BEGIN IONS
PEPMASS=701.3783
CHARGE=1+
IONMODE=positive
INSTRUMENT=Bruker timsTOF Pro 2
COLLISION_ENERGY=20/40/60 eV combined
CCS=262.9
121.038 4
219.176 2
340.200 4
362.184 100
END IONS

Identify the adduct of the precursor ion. [2M+Na]+. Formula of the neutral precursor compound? C20H25N3O2. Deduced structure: c1cccc(C2CCC(C)CN2C(=O)c2cnc(C)nc2C)c1OC. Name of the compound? 5-[2-(2-methoxyphenyl)-5-methylpiperidine-1-carbonyl]-2,4-dimethylpyrimidine.
